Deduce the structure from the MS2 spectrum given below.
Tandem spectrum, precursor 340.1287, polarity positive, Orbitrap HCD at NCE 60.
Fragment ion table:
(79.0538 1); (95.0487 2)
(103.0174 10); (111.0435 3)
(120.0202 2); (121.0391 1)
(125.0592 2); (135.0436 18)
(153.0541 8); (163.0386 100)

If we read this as [M+H]+, the neutral should be 340.1287 - 1.0073 = 339.1214 Da.
5 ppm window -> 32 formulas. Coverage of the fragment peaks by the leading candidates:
C13H18ClN7O2 +1.1 ppm, 100%
C18H17N3O4 -1.4 ppm, 100%
C12H18N7O3P +1.6 ppm, 100%
C11H14FN9O3 +3.1 ppm, 100%
C15H18FN3O5 -4.8 ppm, 100%
Equal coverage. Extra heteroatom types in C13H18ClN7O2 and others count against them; C18H17N3O4 stands (-1.4 ppm, RDBE 12).
Annotated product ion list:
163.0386 C9H7O3+, loss of C9H11N3O
135.0436 C8H7O2+, loss of C10H11N3O2
103.0174 C7H3O+, loss of C11H15N3O3
Fragments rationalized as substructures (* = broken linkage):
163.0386 *C(=O)c1ccc(C(=O)OC)cc1
135.0436 *c1ccc(C(=O)OC)cc1
ID: COC(=O)c1ccc(C(=O)NCC(c2ccco2)n2cccn2)cc1  FORMULA: C18H17N3O4
